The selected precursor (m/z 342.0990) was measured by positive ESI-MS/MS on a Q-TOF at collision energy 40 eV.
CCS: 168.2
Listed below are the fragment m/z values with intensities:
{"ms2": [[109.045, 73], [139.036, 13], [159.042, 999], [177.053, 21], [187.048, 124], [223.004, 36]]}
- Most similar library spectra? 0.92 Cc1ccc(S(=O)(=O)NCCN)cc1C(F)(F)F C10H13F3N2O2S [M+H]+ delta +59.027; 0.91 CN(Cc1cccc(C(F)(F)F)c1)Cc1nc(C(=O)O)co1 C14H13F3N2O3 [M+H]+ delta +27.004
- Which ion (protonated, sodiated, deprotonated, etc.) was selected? [M+H]+
- Which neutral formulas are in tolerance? C12H16F4N3O2P (+0.3 ppm), C13H18F3NO4S (+2.5 ppm), C17H16N3O3P (-3.5 ppm), C12H16FN7S2 (+7.2 ppm), C13H24ClNO3S2 (+9.1 ppm); 78 CHNOPSFCl formulas within 10 ppm
- Molecular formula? C13H18F3NO4S
- For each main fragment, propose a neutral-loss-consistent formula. 223.004 C8H6F3O2S+; 159.042 C8H6F3+
- Structure, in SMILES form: COCC(O)CN(C)S(=O)(=O)c1ccc(C(F)(F)F)cc1C
